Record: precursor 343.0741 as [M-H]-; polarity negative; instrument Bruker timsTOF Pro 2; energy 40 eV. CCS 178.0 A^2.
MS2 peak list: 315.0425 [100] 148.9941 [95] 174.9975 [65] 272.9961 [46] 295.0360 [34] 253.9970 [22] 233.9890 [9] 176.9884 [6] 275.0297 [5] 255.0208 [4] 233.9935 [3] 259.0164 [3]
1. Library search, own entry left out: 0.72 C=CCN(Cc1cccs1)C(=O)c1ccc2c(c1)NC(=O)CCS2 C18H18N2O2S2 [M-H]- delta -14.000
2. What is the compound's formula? C15H15F3N2O2S
3. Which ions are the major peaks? 315.0425 C13H10F3N2O2S-; 295.0360 C13H9F2N2O2S-; 272.9961 C10H4F3N2O2S-; 253.9970 C10H4F2N2O2S-; 148.9941 C7H3NOS-
4. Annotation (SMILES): C=CCN(CC(F)(F)F)C(=O)c1ccc2c(c1)NC(=O)CCS2
